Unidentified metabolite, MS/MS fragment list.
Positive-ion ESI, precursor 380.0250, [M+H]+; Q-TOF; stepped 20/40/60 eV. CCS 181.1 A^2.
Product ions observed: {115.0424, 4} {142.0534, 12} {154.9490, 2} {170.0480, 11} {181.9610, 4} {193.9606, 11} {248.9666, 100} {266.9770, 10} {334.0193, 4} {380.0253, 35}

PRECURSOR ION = C15H15BrN3O4+
FORMULA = C15H14BrN3O4
RDBE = 10
GROUPS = carboxylic acid; amide; benzene ring; morpholine; imidazole; aryl bromide
SMILES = O=C(O)C1CN(C(=O)c2cn(-c3ccc(Br)cc3)cn2)CCO1
NAME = 4-[1-(4-bromophenyl)-1H-imidazole-4-carbonyl]morpholine-2-carboxylic acid
